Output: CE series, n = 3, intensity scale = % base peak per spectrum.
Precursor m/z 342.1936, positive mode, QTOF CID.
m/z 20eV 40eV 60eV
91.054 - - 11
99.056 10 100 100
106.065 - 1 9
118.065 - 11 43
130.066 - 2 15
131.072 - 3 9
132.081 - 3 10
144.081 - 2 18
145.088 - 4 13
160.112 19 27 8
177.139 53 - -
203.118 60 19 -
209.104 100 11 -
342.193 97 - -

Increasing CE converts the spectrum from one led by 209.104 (C9H13N4O2+) to one led by 99.056 (C4H7N2O+).
adduct: [M+H]+
fragments: 209.104 C9H13N4O2+, 203.118 C12H15N2O+, 177.139 C11H17N2+, 160.112 C11H14N+, 145.088 C10H11N+, 144.081 C10H10N+, 130.066 C9H8N+, 118.065 C8H8N+
formula: C18H23N5O2
smiles: c1(C2CC2)noc(CNC(=O)NCCN2c3ccccc3CC2C)n1
